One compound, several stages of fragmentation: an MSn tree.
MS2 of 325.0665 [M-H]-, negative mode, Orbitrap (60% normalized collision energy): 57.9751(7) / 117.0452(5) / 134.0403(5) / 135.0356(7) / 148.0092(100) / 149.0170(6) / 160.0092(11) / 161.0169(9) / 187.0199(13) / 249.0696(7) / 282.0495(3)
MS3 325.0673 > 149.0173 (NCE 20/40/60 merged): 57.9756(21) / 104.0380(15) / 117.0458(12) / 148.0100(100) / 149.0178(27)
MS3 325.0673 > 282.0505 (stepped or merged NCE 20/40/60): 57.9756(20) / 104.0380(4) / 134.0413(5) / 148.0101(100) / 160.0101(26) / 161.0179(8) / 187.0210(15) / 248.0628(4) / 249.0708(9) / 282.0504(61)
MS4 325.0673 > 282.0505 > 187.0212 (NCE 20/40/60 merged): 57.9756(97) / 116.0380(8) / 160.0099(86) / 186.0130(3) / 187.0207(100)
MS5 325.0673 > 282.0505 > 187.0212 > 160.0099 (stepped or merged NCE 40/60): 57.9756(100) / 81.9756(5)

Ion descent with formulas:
C15H10FN6S- -(C8H5FN4)-> C7H5N2S-
C15H10FN6S- -(HN3)-> C15H9FN3S-
Question: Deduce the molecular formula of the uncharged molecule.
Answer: C15H11FN6S
Question: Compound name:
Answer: 1H-benzimidazol-2-yl [1-(4-fluorophenyl)-1H-tetraazol-5-yl]methyl sulfide
Question: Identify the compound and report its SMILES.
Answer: Fc1ccc(-n2nnnc2CSc2nc3ccccc3[nH]2)cc1
